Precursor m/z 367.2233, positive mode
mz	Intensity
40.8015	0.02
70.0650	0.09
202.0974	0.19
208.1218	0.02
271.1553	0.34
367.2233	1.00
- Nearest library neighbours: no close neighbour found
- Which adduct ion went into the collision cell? [M+H]+
- Formulas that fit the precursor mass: C18H36FO2PS (+0.7 ppm), C16H31FN2O6 (-1.6 ppm), C20H26N6O (-2.1 ppm), C13H31N6O4P (+4.3 ppm); 19 CHNOPSFCl formulas within 5 ppm
- Assigned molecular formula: C20H26N6O
- Formula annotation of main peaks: 271.1553 C15H19N4O+; 202.0974 C11H12N3O+; 70.0650 C4H8N+
- Hallmark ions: 70.0650 = pyrrolinium (proline/pyrrolidine immonium)
- Structure, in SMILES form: Cc1nc2ccnn2c(C)c1CCC(=O)N1CCCC1c1c(C)n[nH]c1C
- Instrument: Orbitrap ID-X
- Which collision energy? NCE 20%
